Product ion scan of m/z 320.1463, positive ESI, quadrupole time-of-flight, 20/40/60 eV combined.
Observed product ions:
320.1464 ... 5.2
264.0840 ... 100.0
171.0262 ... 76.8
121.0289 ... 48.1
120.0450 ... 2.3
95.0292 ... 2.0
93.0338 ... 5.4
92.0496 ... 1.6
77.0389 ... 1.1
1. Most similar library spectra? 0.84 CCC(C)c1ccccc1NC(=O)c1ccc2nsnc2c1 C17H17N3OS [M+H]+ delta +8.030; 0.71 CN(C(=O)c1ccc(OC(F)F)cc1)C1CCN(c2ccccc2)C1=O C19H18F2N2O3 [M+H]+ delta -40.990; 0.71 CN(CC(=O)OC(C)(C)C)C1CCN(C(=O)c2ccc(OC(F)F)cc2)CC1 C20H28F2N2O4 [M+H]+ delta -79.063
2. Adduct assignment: [M+H]+
3. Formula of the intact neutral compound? C18H19F2NO2
4. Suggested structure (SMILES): CC(C)(C)c1ccccc1NC(=O)c1ccc(OC(F)F)cc1
